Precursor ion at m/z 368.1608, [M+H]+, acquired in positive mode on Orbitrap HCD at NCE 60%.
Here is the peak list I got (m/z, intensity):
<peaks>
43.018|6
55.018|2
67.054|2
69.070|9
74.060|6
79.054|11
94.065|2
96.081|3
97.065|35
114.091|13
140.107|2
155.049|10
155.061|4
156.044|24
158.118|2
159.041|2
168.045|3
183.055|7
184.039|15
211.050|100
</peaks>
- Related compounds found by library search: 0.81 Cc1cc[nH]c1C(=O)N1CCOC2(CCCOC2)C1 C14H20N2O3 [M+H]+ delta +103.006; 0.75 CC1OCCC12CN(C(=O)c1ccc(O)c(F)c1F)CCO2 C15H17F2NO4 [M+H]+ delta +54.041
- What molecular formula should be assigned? C20H21N3O4
- Product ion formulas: 211.050 C12H7N2O2+; 114.091 C6H12NO+; 97.065 C6H9O+
- Deduced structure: c1cccc2cc(-c3[nH]ncc3C(=O)N3CCOC4(CCCOC4)C3)oc12
